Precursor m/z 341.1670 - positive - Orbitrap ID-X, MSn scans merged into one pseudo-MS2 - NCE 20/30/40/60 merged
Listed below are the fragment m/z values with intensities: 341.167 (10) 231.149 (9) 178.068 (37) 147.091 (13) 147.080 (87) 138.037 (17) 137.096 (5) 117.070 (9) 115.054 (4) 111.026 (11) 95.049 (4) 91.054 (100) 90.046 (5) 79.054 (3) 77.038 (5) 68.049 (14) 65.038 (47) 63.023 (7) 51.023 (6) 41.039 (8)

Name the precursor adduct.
[M+H]+
Formula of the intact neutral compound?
C20H24N2OS
Annotated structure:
CCCc1ccc(C(=O)N2CC(N3CCc4sccc4C3)C2)cc1
